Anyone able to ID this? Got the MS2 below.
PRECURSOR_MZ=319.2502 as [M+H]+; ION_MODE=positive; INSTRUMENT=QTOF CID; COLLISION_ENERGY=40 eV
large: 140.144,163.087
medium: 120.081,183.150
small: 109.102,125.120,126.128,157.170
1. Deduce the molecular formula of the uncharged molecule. C18H30N4O
2. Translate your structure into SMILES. Cc1cc(C)c(CNC(=O)NCC2N(C)CCCC2(C)C)cn1
